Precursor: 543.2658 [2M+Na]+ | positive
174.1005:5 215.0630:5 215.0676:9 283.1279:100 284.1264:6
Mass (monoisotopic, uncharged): 260.1386. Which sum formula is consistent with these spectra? C12H16N6O. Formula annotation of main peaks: 283.1279 C12H16N6NaO+, 215.0676 C9H7N6O+, 174.1005 C8H13N3Na+. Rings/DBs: 8. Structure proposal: n1ccc(NC(=O)Nc2cc[nH]n2)n1C(C)C1CC1. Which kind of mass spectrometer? Bruker timsTOF Pro 2. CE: 20/40/60 eV combined. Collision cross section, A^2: 285.0.
